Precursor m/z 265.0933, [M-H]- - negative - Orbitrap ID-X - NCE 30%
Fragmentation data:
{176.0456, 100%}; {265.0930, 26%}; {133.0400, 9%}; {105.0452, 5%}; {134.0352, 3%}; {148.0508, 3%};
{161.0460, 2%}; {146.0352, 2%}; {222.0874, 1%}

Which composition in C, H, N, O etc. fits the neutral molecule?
C11H14N4O4
Structure, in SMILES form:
O=c1nc[nH]c2c(C3NC(CO)C(O)C3O)c[nH]c12
Identify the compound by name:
Forodesine
